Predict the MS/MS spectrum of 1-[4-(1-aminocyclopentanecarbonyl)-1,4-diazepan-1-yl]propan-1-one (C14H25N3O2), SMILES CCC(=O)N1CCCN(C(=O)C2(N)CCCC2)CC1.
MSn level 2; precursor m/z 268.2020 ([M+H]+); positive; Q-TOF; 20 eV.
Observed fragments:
84.0812;100.0 (C5H10N+)|95.0494;5.2 (C6H7O+)|101.1080;3.2 (C5H13N2+)|114.0921;2.6 (C6H12NO+)|157.1343;65.5 (C8H17N2O+)|195.1500;13.3 (C11H19N2O+)|251.1764;39.0 (C14H23N2O2+)|268.2026;83.6 (C14H26N3O2+)
